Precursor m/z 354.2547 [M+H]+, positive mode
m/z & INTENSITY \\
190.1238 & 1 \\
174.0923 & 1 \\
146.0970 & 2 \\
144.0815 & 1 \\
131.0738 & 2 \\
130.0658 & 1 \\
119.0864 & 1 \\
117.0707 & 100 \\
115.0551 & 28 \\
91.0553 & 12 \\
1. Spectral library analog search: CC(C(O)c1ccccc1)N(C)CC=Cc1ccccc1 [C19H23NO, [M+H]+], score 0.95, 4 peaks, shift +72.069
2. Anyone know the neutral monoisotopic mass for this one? 353.2467
3. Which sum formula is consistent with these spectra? C22H31N3O
4. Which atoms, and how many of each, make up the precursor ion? C22H32N3O+
5. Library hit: 1-[(2-aminoadamantan-2-yl)methyl]-3-(2,3-dihydro-1H-inden-2-yl)-3-methylurea
6. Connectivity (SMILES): C1C2CC3CC1C(N)(CNC(=O)N(C)C1Cc4ccccc4C1)C(C3)C2
7. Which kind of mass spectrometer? Bruker timsTOF Pro 2
8. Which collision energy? 60 eV
9. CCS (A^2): 185.4
